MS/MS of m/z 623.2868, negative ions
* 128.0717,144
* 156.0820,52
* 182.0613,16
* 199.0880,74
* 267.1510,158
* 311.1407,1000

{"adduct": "[2M-H]-", "formula": "C18H20N2O3", "fragments": "311.1407 C18H19N2O3-, 267.1510 C17H19N2O-, 128.0717 C6H10NO2-", "smiles": "CC1CN(C(=O)CCc2ccnc3ccccc23)CC1C(=O)O", "instrument": "Bruker timsTOF Pro 2", "collision_energy": "20/40/60 eV combined", "ccs": "247.5"}
